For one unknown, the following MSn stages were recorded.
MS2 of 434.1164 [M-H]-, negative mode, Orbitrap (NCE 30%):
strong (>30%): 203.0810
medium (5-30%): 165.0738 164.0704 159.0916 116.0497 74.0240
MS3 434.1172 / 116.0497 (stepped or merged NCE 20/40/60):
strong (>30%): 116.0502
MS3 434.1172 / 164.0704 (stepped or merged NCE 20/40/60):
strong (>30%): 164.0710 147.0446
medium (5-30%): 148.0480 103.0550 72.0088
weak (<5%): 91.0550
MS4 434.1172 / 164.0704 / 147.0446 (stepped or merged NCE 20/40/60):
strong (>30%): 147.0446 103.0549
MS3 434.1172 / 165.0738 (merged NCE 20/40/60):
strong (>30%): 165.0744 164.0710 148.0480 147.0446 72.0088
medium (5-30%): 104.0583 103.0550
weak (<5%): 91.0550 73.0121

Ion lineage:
C23H20N3O4S-, minus C15H14N2O4S gives C8H6N-
{"formula": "C23H21N3O4S", "smiles": "COc1ccc(-c2nc(CC(=O)NC(Cc3c[nH]c4ccccc34)C(=O)O)cs2)cc1"}
